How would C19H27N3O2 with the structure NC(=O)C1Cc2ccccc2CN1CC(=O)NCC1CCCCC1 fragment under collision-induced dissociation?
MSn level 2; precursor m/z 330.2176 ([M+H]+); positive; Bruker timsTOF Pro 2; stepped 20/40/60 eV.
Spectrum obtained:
mz,intensity,formula
115.0544,11,C9H7+
116.0622,14,C9H8+
117.0690,10,C9H9+
130.0656,17,C9H8N+
132.0811,18,C9H10N+
144.0814,100,C10H10N+
189.1026,3,C11H13N2O+
285.1966,88,C18H25N2O+
330.2178,14,C19H28N3O2+
Collision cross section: 187.9
